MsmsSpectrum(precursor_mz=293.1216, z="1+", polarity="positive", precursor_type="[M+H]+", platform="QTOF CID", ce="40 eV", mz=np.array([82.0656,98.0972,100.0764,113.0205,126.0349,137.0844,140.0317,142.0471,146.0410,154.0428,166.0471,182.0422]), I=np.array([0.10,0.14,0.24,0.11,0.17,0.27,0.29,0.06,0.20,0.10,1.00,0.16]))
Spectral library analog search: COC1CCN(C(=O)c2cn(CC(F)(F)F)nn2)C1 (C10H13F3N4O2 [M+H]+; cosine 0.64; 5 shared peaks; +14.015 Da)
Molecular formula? C14H14F2N4O
Note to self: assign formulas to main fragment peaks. 113.0205 C6H3F2+, 100.0764 C5H10NO+, 82.0656 C5H8N+
Enter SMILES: C1CCN(Cc2cn(-c3cccc(F)c3F)nn2)C(=O)C1
Record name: 1-{[1-(2,3-difluorophenyl)-1H-1,2,3-triazol-4-yl]methyl}piperidin-2-one
